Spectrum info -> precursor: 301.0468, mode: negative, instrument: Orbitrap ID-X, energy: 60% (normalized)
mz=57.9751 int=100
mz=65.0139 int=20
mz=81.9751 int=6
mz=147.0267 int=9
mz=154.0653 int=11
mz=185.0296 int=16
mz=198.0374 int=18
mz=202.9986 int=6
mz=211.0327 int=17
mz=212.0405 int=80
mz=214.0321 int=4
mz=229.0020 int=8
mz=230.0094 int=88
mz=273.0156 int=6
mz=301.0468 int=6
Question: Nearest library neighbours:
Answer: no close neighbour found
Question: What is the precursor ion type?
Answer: [M-H]-
Question: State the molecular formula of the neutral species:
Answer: C15H14N2OS2
Question: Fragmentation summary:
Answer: 273.0156 C13H9N2OS2-
Question: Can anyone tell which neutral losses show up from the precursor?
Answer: C2H4 (ethylene) to 273.0156
Question: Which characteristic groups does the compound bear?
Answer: benzene ring; thiophene; pyrimidine
Question: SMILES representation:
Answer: CCn1c(=S)[nH]c2scc(-c3ccc(C)cc3)c2c1=O
